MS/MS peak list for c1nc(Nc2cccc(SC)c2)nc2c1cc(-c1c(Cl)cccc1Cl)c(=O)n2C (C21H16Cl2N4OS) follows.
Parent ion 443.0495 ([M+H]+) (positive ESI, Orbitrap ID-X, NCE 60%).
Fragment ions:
[234.033,3%], [243.032,5%], [255.071,3%], [258.043,4%], [345.054,9%] C19H10ClN4O+, [361.085,100%] C20H14ClN4O+, [365.062,2%] C19H14ClN4S+, [393.058,19%] C20H14ClN4OS+, [395.047,5%] C20H13Cl2N4O+, [428.027,2%] C20H14Cl2N4OS+
